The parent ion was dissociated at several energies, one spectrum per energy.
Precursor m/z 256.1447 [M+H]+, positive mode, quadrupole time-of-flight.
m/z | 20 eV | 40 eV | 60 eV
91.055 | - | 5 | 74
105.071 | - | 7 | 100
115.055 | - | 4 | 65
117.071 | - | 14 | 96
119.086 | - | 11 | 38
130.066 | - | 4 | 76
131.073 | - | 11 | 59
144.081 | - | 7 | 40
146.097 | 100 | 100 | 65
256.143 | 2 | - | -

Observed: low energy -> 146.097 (C10H12N+) base peak; high energy -> 105.071 (C8H9+) base peak.
Q: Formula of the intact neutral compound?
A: C15H17N3O
Q: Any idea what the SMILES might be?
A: c1ccc2c(c1)CCN(Cc1nnc(C3CC3)o1)C2
Q: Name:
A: 2-[(5-cyclopropyl-1,3,4-oxadiazol-2-yl)methyl]-1,2,3,4-tetrahydroisoquinoline
